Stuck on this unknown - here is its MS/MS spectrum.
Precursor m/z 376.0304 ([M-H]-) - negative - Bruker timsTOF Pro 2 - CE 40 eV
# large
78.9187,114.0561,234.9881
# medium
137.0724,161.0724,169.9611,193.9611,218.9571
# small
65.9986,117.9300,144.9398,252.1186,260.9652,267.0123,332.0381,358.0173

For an [M-H]- ion, the uncharged species has mass 376.0304 + 1.0073 = 377.0377 Da.
Elemental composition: C16H16BrN3O3, +0.5 ppm, RDBE 10.
Top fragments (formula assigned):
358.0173 C16H13BrN3O2-, loss of water (H2O)
332.0381 C15H15BrN3O-, loss of carbon dioxide (CO2)
234.9881 C10H8BrN2-, loss of C6H7NO3
218.9571 C9H4BrN2-, loss of C7H11NO3
161.0724 C9H9N2O-, loss of C7H6BrNO2
114.0561 C5H8NO2-, loss of C11H7BrN2O
78.9187 Br-, loss of C16H15N3O3; bromide
Fragment-to-structure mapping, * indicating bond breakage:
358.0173 *C(=O)C1CCCN1C(=O)c1cnn(-c2ccc(Br)cc2)c1C
332.0381 *C1CCCN1C(=O)c1cnn(-c2ccc(Br)cc2)c1C
234.9881 *c1cnn(-c2ccc(Br)cc2)c1C
218.9571 *c1cnn(-c2ccc(Br)cc2)c1*
We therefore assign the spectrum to Cc1c(C(=O)N2CCCC2C(=O)O)cnn1-c1ccc(Br)cc1, a compound of formula C16H16BrN3O3.
